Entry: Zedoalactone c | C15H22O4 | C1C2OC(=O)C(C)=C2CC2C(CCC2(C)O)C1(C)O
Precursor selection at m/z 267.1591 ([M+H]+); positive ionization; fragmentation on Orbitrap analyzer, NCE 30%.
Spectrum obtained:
strong (>30%): 185.133 [C14H17+] 213.128 [C15H17O+] 231.138 [C15H19O2+]
medium (5-30%): 145.101 [C11H13+] 157.101 [C12H13+] 159.117 [C12H15+] 173.096 [C12H13O+] 175.076 [C11H11O2+] 175.112 [C12H15O+] 189.128 [C13H17O+] 203.143 [C14H19O+] 249.149 [C15H21O3+]
